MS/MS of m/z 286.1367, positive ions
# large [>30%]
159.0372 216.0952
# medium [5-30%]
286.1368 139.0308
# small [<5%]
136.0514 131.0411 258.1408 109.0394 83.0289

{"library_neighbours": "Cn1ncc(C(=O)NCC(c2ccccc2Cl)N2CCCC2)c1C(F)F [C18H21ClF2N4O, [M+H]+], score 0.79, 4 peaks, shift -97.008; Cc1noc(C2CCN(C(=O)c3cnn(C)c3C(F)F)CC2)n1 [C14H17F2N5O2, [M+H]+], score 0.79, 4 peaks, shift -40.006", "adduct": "[M+H-CH3OH]+", "candidate_formulas": "C16H25ClFNO2 (-0.5 ppm), C14H21F2N3O3 (+1.7 ppm), C11H26Cl2FN5 (+2.2 ppm), C12H26F2NO4P (-3.5 ppm); 31 CHNOPSFCl formulas within 10 ppm", "formula": "C14H21F2N3O3", "smiles": "COC(=O)C(C)(C)C(C)(C)NC(=O)c1cnn(C)c1C(F)F", "instrument": "Bruker timsTOF Pro 2", "collision_energy": "20/40/60 eV combined", "ccs": "157.1"}
